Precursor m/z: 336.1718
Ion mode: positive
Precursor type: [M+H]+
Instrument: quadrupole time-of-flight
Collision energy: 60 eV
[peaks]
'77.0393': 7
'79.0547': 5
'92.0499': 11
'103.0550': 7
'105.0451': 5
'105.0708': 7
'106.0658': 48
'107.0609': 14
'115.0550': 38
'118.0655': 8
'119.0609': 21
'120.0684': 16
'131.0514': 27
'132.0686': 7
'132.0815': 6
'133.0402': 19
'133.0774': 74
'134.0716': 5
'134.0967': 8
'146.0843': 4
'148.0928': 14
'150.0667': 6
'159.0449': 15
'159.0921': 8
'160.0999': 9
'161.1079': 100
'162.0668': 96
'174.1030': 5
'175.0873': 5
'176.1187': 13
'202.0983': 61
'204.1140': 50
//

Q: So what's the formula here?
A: C20H21N3O2
Q: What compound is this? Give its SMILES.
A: O=C(NCc1ccc(N2CCCC2)nc1)C1=Cc2ccccc2OC1
Q: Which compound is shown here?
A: N-{[6-(pyrrolidin-1-yl)pyridin-3-yl]methyl}-2H-chromene-3-carboxamide
